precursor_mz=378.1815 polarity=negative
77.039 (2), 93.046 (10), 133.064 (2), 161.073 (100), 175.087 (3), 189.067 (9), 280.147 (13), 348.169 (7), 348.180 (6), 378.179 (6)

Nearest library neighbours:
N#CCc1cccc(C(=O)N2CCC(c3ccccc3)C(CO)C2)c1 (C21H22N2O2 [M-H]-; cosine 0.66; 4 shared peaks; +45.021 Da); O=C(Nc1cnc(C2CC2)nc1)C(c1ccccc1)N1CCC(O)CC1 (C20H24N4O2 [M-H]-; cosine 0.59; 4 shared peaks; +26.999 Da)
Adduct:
[M-H]-
Neutral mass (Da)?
379.1896
Neutral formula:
C22H25N3O3
Peak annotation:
189.067 C10H9N2O2-, 161.073 C9H9N2O-, 93.046 C5H5N2-
Which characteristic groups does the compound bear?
amide; alcohol; benzene ring; pyridine; piperidine
Predicted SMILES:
O=C(Nc1cc(C(=O)N2CCC(c3ccccc3)C(CO)C2)ccn1)C1CC1
Instrument:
Bruker timsTOF Pro 2
CE:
40 eV
Collision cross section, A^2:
196.9
